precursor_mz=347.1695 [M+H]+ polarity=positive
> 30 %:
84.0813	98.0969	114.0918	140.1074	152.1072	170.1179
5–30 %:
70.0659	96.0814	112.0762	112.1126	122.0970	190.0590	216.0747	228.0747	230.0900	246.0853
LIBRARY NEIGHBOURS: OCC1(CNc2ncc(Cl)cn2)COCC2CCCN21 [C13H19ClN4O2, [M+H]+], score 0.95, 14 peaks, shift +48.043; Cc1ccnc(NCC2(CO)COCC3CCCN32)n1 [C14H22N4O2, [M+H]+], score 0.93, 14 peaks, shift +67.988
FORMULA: C15H21F3N4O2
PRECURSOR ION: C15H22F3N4O2+
SMILES: Cc1cc(C(F)(F)F)nc(NCC2(CO)COCC3CCCN32)n1
INSTRUMENT: Bruker timsTOF Pro 2
COLLISION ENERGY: 40 eV
CCS: 168.6
